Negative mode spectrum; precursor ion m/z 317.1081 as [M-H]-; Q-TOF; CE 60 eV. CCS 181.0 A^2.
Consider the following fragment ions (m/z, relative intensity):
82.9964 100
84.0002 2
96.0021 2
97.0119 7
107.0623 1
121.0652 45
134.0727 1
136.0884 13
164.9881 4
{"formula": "C15H18N4O2S", "smiles": "CN(CC(=O)Nc1cc(C2CC2)nn1C)C(=O)c1cccs1"}
